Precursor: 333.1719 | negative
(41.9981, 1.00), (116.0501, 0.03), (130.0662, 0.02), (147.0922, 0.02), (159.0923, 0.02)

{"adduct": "[M-H]-", "neutral_mass": "334.1794", "formula": "C20H22N4O", "precursor_ion": "C20H21N4O-", "smiles": "O=C(NCCc1c[nH]c2ccccc12)c1ccc(NCC2CC2)nc1", "instrument": "Orbitrap ID-X", "collision_energy": "NCE 60%"}
